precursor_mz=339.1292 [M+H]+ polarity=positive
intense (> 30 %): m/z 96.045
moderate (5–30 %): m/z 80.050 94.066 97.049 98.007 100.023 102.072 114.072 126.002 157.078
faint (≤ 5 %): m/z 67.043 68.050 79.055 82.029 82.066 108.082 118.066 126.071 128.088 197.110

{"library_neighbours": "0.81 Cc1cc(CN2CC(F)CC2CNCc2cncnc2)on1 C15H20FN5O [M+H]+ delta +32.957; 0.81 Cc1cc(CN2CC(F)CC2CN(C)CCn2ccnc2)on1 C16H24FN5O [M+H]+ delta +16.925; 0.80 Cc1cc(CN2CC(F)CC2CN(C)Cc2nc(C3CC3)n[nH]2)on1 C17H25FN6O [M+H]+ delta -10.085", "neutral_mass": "338.1213", "candidate_formulas": "C9H18F4N4O5 (+1.7 ppm), C15H19FN4O2S (+1.9 ppm), C9H22Cl2F2N6O (+5.6 ppm), C8H22ClF2N6O2P (+6.1 ppm), C13H27N2O2PS2 (-9.6 ppm); 73 CHNOPSFCl formulas within 10 ppm", "formula": "C15H19FN4O2S", "rdbe": "8", "smiles": "Cc1cc(CN2CC(F)CC2CNC(=O)Nc2ccsc2)on1", "name": "3-{[(2S,4S)-4-fluoro-1-[(3-methyl-1,2-oxazol-5-yl)methyl]pyrrolidin-2-yl]methyl}-1-(thiophen-3-yl)urea", "instrument": "Bruker timsTOF Pro 2", "collision_energy": "60 eV", "ccs": "177.3"}
